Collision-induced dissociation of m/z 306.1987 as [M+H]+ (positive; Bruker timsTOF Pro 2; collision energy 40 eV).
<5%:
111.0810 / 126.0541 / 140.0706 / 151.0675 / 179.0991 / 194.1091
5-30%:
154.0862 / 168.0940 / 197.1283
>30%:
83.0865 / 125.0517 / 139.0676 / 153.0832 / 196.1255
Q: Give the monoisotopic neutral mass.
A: 305.1903
Q: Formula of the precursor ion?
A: C17H25FN3O+
Q: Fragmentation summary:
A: 196.1255 C10H15FN3+; 153.0832 C8H10FN2+; 139.0676 C7H8FN2+; 125.0517 C6H6FN2+; 83.0865 C6H11+
Q: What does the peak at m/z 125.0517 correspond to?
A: C6H6FN2+
Q: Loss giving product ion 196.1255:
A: C7H10O
Q: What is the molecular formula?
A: C17H24FN3O
Q: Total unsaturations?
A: 7
Q: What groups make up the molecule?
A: amide; aniline nitrogen; pyridine; aryl fluoride
Q: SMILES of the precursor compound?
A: O=C(CC1CCCC1)N1CCCN(c2cccc(F)n2)CC1
